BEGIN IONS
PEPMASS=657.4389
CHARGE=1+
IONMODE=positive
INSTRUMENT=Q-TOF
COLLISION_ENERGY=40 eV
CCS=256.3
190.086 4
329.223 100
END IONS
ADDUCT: [2M+H]+
FORMULA: C20H28N2O2
SMILES: CCN(C)C(=O)c1cccc(C(=O)N2CCCC2C2CCCC2)c1
